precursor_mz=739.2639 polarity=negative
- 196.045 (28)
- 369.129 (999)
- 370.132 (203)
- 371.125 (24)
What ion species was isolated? [2M-H]-. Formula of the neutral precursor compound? C20H22N2O3S. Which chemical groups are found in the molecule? amide; sulfonamide; benzene ring. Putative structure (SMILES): c1ccc(C)c2c1C(NC(=O)c1cc3c(c(S(N)(=O)=O)c1)CCC3)CC2. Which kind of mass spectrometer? Bruker timsTOF Pro 2. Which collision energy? 60 eV. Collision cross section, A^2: 256.6.
